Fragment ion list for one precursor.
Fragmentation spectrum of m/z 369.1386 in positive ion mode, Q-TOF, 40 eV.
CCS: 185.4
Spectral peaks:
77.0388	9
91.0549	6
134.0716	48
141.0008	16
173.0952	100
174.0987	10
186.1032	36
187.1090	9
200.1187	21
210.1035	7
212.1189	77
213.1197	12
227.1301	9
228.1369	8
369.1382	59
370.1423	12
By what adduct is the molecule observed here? [M+H]+. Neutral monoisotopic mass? 368.1307. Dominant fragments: 227.1301 C13H15N4+; 212.1189 C13H14N3+; 210.1035 C13H12N3+; 200.1187 C12H14N3+; 186.1032 C11H12N3+; 141.0008 C6H5O2S+; 134.0716 C7H8N3+; 77.0388 C6H5+. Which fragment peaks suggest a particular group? 91.0549 = benzyl/tropylium, 77.0388 = phenyl. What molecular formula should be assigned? C19H20N4O2S. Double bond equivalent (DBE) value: 12. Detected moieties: sulfonamide; benzene ring. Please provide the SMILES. O=S(=O)(NC1CCc2nnc(Cc3ccccc3)n2C1)c1ccccc1.
